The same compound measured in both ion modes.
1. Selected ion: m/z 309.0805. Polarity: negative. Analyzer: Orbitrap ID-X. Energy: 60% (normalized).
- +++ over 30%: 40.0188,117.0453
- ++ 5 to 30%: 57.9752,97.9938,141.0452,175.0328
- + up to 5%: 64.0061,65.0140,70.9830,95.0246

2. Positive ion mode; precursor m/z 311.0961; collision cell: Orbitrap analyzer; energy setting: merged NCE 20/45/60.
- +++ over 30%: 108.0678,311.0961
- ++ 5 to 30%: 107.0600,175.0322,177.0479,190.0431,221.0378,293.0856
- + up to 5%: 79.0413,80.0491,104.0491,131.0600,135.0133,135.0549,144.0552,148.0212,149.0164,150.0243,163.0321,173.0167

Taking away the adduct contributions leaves 310.0878 from 309.0805 as [M-H]-, 310.0888 from 311.0961 as [M+H]+.
Elemental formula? C16H14N4OS. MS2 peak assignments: from the [M+H]+ precursor, 293.0856 C16H13N4S+; 190.0431 C9H8N3S+; 175.0322 C9H7N2S+; 108.0678 C6H8N2+; 107.0600 C6H7N2+. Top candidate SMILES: c1ccccc1Nc1nc(C(=O)NCc2ccncc2)cs1.
